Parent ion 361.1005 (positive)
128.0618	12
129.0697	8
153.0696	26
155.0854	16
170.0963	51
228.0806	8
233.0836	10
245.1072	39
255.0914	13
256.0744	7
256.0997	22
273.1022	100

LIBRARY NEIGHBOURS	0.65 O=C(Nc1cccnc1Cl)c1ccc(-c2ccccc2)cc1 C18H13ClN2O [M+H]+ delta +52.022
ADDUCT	[M+H]+
FORMULA	C21H16N2O2S
PRECURSOR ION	C21H17N2O2S+
GROUPS	lactam, thioether, benzene ring
SMILES	CC1SC2(C(=O)Nc3ccccc32)N(c2ccc3ccccc3c2)C1=O
INSTRUMENT	Orbitrap ID-X
COLLISION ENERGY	60% (normalized)
